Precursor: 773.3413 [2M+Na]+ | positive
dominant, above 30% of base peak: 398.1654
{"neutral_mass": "375.1758", "formula": "C20H23F2N3O2", "rdbe": "10", "instrument": "Bruker timsTOF Pro 2", "collision_energy": "40 eV", "ccs": "274.0"}
